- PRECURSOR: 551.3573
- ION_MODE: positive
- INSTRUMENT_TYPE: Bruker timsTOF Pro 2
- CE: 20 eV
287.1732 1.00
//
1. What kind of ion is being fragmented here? [2M+Na]+
2. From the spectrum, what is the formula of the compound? C15H24N2O2
3. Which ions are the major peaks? 287.1732 C15H24N2NaO2+
